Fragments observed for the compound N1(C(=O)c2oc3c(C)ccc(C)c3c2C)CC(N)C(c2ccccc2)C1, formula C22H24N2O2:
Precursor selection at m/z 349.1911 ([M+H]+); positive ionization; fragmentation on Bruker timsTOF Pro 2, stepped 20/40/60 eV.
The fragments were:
91.0548 0.150 C7H7+
115.0549 0.061 C9H7+
116.0627 0.110 C9H8+
129.0706 0.058 C10H9+
131.0862 0.235 C10H11+
187.0760 1.000 C12H11O2+
189.1027 0.057 C11H13N2O+
349.1917 0.251 C22H25N2O2+
CCS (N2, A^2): 188.8
